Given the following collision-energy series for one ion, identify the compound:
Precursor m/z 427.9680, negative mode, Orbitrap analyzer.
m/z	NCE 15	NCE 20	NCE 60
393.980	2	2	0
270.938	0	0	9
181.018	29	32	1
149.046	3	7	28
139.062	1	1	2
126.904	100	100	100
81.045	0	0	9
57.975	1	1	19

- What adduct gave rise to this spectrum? [M-H]-
- Identify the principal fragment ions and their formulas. 181.018 C6H5N4OS-, 126.904 I-, 57.975 CNS-
- Formula: C13H12IN5O2S
- Structure, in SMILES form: Cc1cc(C(=O)NNC(=S)NC(=O)c2ccccc2I)n[nH]1
